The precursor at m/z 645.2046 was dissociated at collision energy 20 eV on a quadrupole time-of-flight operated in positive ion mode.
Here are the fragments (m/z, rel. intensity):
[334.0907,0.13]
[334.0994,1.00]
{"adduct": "[2M+Na]+", "neutral_mass": "311.1092", "formula": "C17H17N3OS", "precursor_ion": "C34H34N6NaO2S2+"}
